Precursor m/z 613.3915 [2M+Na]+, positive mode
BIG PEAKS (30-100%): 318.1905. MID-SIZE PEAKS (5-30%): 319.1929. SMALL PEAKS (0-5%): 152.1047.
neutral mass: 295.2008
formula: C14H25N5O2
fragments: 318.1905 C14H25N5NaO2+
smiles: CCC1CN(C(=O)NCc2nn(CC)nc2C)CCCO1
instrument: Bruker timsTOF Pro 2
collision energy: 60 eV
ccs: 242.4
